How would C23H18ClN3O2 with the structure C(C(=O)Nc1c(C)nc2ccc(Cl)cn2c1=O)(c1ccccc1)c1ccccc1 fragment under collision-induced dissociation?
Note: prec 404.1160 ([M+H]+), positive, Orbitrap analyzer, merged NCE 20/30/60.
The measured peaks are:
STRONG [30-100%]: 167.0855 [C13H11+], 210.0428 [C9H9ClN3O+], 404.1155 [C23H19ClN3O2+]
MEDIUM [5-30%]: 152.0621, 165.0701 [C13H9+], 166.0778 [C13H10+], 167.0371 [C8H8ClN2+], 386.1052 [C23H17ClN3O+]
WEAK [0-5%]: 155.0370, 165.0216 [C8H6ClN2+], 175.0742, 182.0482 [C8H9ClN3+]
